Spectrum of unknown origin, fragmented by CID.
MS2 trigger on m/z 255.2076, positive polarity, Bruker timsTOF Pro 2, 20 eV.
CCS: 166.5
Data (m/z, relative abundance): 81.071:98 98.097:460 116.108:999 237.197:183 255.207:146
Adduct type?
[M+H]+
Neutral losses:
H2O (water) to 237.197
Empirical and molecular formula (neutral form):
C14H26N2O2
Putative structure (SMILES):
CC1CCC(NC(=O)NCC2CCCC2O)CC1
What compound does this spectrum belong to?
3-[(2-hydroxycyclopentyl)methyl]-1-(4-methylcyclohexyl)urea
